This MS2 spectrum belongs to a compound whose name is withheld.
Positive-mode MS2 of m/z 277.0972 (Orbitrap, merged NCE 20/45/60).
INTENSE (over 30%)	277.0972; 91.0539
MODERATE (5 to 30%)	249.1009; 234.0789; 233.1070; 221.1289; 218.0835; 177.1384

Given [M+H]+, one obtains M = 277.0972 - 1.0073 = 276.0899 Da.
Mass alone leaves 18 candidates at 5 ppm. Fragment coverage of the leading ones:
C17H12N2O2 +0.2 ppm, 68%
C8H14FN6O2P -0.2 ppm, 68%
C7H10F2N8O2 +1.6 ppm, 68%
C9H16N4O4S +2.5 ppm, 68%
C14H13FN2O3 -4.0 ppm, 50%
Parsimony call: C17H12N2O2 (+0.2 ppm, RDBE 13) beats C7H10F2N8O2, which covers the fragments equally but needs more heteroatom kinds.
Identify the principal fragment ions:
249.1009 C16H13N2O+, loss of carbon monoxide (CO)
234.0789 C15H10N2O+, loss of C2H3O
233.1070 C16H13N2+, loss of CO2
218.0835 C15H10N2+, loss of C2H3O2
Fragment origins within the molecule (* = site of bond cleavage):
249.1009 *N=c1ccccc1=C(*)c1c(O)n(C)c2ccccc12
Compound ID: Meisoindigo; molecular formula C17H12N2O2; SMILES Cn1c(O)c(C2=c3ccccc3=NC2=O)c2ccccc21
Class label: Organoheterocyclic compounds > Indoles and derivatives > N-alkylindoles
